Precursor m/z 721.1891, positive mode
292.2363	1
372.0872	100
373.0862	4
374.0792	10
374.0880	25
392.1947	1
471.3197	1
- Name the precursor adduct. [2M+Na]+
- Candidate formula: C17H17ClFN3O2
- Double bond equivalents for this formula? 10
- Which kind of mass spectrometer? Bruker timsTOF Pro 2
- Which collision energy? 20 eV
- Collision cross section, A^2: 274.4
